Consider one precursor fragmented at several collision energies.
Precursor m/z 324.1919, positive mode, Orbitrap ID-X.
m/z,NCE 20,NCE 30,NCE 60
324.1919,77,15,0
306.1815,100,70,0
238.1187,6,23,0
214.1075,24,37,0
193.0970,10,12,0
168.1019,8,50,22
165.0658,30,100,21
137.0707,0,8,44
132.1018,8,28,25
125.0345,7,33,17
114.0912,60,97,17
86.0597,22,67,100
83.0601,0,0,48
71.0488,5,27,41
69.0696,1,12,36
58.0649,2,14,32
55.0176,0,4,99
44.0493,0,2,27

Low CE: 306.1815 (C16H24N3O3+) most intense. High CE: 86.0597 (C4H8NO+) most intense.
Adduct: [M+H]+
Formula: C16H25N3O4
Smiles: O=C(CCc1nc(C2CCCC2)no1)N1CCOCC1CCO
